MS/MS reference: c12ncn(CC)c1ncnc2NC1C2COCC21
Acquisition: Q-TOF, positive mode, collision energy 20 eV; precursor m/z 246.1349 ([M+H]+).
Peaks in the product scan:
83.050 [100] / 148.062 [3] / 164.093 [4] / 176.094 [92] / 178.109 [3] / 216.125 [24] / 228.125 [12] / 246.135 [83]
Collision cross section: 156.8
